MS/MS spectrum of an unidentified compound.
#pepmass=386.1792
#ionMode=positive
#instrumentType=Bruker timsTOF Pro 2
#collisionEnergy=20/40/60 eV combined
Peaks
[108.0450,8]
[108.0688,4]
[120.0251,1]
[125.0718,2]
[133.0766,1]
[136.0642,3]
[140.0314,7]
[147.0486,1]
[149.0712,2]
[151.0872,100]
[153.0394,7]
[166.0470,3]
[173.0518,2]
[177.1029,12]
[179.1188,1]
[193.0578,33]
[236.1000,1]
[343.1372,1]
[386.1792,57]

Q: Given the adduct [M+H]+, what is the neutral mass? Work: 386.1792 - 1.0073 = 385.1719 Da.
Q: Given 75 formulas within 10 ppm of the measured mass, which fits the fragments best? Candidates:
C15H27N7OS2 +0.2 ppm, 99%
C20H21F2N5O +1.3 ppm, 100%
C17H22F3N5O2 -1.7 ppm, 99%
C14H23N7O6 +2.4 ppm, 99%
Candidates C20H21F2N5O and C14H23N7O6 share identical fragment coverage; final call C20H21F2N5O (+1.3 ppm, RDBE 12).
Explaining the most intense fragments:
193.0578 C10H7F2N2+, loss of C10H15N3O
177.1029 C10H13N2O+, loss of C10H9F2N3
151.0872 C8H11N2O+, loss of C12H11F2N3
108.0450 C6H6NO+, loss of C14H16F2N4
Hence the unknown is COc1ccnc(N2CCN(Cc3ccn(-c4c(F)cccc4F)n3)CC2)c1, corresponding to C20H21F2N5O.
